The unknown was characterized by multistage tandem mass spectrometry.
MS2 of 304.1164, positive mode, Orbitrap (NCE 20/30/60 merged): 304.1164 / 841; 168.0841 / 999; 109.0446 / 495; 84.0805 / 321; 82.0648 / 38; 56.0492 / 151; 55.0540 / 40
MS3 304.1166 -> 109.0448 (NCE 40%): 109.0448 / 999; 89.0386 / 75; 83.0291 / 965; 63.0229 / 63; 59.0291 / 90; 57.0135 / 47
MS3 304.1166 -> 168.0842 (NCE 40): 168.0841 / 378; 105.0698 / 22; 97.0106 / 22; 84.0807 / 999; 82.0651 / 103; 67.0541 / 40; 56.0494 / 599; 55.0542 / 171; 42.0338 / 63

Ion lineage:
C17H19FNOS+ -(C10H13NOS)-> C7H6F+
C17H19FNOS+ -(C8H5FO)-> C9H14NS+
1. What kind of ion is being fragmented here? [M+H]+
2. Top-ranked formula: C17H18FNOS
3. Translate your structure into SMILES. O=C(Cc1ccc(F)cc1)N1CCC(c2ccsc2)CC1
